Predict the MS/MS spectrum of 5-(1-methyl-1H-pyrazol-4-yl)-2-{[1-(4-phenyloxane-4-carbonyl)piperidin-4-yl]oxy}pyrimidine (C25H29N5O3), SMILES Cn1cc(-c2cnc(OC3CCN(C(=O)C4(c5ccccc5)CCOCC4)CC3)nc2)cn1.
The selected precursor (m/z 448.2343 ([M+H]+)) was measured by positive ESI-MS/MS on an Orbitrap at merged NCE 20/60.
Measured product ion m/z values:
272.165:100 161.096:88 91.054:41 230.118:40 131.086:37 143.086:31 177.077:27 117.070:24 105.070:17 158.097:10 370.117:6 83.049:6 270.149:5 128.062:4 448.233:3 133.065:3
